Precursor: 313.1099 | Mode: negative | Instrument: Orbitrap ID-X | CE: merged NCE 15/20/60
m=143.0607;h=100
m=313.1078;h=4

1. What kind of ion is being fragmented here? [M-H]-
2. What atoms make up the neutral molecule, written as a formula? C19H14N4O
3. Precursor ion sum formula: C19H13N4O-
4. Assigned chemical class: Organoheterocyclic compounds > Quinolines and derivatives
5. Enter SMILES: O=C(Nc1ccc2ncccc2c1)Nc1ccc2ncccc2c1
6. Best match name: 1,3-Di-6-quinolylurea
